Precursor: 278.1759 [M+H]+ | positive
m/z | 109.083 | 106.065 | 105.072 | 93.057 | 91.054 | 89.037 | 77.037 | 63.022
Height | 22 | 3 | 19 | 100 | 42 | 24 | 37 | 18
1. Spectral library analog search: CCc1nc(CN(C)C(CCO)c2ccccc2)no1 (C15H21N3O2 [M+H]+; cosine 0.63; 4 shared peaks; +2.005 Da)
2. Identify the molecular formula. C16H23NO3
3. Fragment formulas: 93.057 C6H7N+, 91.054 C7H7+, 77.037 C6H5+
4. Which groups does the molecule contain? amide; alcohol; benzene ring
5. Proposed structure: CC1CCCC(OCc2cccc(NC(=O)CO)c2)C1
6. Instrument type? Bruker timsTOF Pro 2
7. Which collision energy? 60 eV
8. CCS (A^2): 178.6
